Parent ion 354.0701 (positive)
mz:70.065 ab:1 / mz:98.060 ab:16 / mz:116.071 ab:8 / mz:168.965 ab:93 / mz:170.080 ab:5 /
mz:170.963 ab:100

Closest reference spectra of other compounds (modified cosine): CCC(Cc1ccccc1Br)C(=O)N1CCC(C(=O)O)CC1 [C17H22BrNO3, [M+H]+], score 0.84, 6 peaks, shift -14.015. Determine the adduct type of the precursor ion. [M+H]+. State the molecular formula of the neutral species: C16H20BrNO3. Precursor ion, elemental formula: C16H21BrNO3+. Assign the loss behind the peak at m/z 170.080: C8H9Br. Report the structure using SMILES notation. CCC(Cc1ccccc1Br)C(=O)N1CCC(C(=O)O)C1. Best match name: 1-{2-[(2-bromophenyl)methyl]butanoyl}pyrrolidine-3-carboxylic acid. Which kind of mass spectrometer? Bruker timsTOF Pro 2. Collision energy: 40 eV. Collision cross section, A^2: 166.7.
